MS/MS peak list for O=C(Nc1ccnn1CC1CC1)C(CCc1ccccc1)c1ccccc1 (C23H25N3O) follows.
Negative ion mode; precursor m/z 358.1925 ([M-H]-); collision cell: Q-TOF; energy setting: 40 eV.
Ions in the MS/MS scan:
• 82.041 / 3 = C3H4N3-
• 91.056 / 100 = C7H7-
• 117.034 / 39 = C8H5O-
• 136.087 / 16 = C7H10N3-
• 358.194 / 4 = C23H24N3O-
CCS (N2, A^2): 195.5
